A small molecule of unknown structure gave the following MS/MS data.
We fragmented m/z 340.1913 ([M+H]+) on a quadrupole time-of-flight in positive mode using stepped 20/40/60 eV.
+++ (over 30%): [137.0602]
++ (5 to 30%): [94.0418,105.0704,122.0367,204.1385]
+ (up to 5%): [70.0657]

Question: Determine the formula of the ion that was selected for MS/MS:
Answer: C21H26NO3+
Question: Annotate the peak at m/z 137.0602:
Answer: C8H9O2+
Question: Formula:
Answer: C21H25NO3
Question: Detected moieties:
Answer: amide, phenol, methoxy, benzene ring
Question: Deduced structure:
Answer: COc1cc(CN(C(=O)CC(C)c2ccccc2)C2CC2)ccc1O
